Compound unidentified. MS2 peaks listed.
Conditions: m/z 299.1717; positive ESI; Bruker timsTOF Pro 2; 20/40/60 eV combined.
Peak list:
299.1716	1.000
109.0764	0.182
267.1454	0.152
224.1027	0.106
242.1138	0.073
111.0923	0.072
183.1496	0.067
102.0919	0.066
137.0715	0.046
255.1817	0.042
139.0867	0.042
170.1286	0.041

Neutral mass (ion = [M+H]+): 299.1717 - 1.0073 = 298.1644 Da.
Mass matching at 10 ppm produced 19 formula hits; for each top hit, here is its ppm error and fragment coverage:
C13H22N4O4 +1.1 ppm, 100%
C11H24F2N4OS +1.8 ppm, 65%
C8H23ClN8O2 +3.9 ppm, 49%
C14H23FN4S +5.6 ppm, 49%
C11H19FN8O -7.3 ppm, 58%
m/z 255.1817 fits C13H22N4O4 (as C12H23N4O2+) and rules out C11H24F2N4OS.
Taking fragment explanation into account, C13H22N4O4 ranks highest (+1.1 ppm; RDBE 5).
Working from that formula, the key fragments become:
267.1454 C12H19N4O3+, loss of methanol (CH4O)
242.1138 C10H16N3O4+, loss of C3H7N
224.1027 C10H14N3O3+, loss of C3H9NO
183.1496 C10H19N2O+, loss of C3H4N2O3
111.0923 C6H11N2+, loss of C7H12N2O4
109.0764 C6H9N2+, loss of C7H14N2O4
102.0919 C5H12NO+, loss of C8H11N3O3
Suggested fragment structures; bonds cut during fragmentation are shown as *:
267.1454 *CCN1CCN(C(=O)Cn2nc(C)oc2=O)CC1C
224.1027 *CCN(CC(*)C)C(=O)Cn1nc(C)oc1=O
111.0923 *CN1CCN(*)CC1C
109.0764 *CN1CCN(*)CC1C
Final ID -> C1CN(C(=O)Cn2nc(C)oc2=O)CC(C)N1CCOC | C13H22N4O4
